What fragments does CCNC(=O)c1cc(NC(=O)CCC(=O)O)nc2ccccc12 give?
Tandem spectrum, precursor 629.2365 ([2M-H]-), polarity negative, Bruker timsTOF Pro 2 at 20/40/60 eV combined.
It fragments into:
#1 214.0994   100
#2 314.1159   81
#3 99.0087   14
#4 143.0615   6
Ion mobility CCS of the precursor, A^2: 229.1
